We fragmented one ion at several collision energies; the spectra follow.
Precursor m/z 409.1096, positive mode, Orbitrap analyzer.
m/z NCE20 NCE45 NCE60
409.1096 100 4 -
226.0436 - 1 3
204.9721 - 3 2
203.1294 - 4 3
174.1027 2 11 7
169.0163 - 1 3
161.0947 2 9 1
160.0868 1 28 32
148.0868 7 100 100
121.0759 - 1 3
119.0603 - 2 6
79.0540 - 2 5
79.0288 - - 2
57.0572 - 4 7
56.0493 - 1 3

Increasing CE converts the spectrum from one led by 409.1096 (C18H22ClN4O3S+) to one led by 148.0868 (C8H10N3+).
Q: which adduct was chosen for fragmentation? [M+H]+
Which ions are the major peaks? 174.1027 C10H12N3+; 160.0868 C9H10N3+; 148.0868 C8H10N3+
Provide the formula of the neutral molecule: C18H21ClN4O3S
Propose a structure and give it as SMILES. COc1ccc(S(=O)(=O)N(C)C2CN(c3ccc(C4CC4)nn3)C2)cc1Cl
